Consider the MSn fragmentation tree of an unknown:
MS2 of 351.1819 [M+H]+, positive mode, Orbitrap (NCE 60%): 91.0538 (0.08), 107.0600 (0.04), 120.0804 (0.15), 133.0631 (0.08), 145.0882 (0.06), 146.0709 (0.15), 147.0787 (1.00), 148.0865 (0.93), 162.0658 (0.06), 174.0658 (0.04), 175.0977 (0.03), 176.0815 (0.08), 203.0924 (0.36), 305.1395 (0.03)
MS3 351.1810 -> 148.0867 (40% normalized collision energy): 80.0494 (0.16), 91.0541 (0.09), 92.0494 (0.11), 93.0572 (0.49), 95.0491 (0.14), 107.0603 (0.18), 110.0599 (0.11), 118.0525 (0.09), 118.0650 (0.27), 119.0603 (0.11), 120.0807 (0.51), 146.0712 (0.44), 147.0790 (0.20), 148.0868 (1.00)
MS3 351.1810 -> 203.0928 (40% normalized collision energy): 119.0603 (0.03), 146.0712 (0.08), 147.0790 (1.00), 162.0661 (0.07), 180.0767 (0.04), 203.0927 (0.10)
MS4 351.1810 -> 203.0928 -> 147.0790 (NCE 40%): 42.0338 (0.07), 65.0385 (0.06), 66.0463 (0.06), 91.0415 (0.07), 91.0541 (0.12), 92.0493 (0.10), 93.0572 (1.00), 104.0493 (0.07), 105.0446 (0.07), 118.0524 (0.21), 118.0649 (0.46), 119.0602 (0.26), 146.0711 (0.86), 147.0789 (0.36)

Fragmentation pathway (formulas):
C20H23N4O2+ -(C12H13NO2)-> C8H10N3+
C20H23N4O2+ -(C10H12O)-> C10H11N4O+ -(C2H2NO)-> C8H9N3+
Best-fit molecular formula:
C20H22N4O2
Which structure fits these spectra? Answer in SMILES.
Cc1cc(C(=O)N2CCC(CO)(c3ccccc3)C2)c2c(C)[nH]nc2n1
